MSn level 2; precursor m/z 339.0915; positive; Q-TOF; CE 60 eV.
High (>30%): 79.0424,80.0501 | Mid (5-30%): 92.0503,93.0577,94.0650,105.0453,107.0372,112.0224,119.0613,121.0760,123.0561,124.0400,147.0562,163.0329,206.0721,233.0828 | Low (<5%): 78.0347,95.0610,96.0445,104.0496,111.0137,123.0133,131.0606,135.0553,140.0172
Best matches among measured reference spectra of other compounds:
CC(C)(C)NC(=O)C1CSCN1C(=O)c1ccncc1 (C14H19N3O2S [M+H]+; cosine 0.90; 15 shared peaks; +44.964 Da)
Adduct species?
[M+H]+
What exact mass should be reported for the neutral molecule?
338.0837
Which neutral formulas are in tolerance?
C17H14N4O2S (+1.4 ppm), C11H19ClN4O4S (+7.9 ppm), C14H10N8O3 (-9.9 ppm); 104 CHNOPSFCl formulas within 10 ppm
Elemental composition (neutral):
C17H14N4O2S
Which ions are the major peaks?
233.0828 C14H9N4+; 163.0329 C8H7N2S+; 147.0562 C8H7N2O+; 119.0613 C7H7N2+; 105.0453 C6H5N2+; 93.0577 C6H7N+; 80.0501 C5H6N+; 79.0424 C5H5N+
Structure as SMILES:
N#Cc1ccc(NC(=O)C2CSCN2C(=O)c2ccncc2)cc1
